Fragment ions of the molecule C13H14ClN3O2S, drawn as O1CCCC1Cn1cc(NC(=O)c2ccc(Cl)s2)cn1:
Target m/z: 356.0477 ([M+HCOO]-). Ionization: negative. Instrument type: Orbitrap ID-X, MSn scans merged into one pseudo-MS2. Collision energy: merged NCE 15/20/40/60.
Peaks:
80.980=50 108.020=11 116.957=100 166.099=4 192.078=7 274.065=3 310.042=71
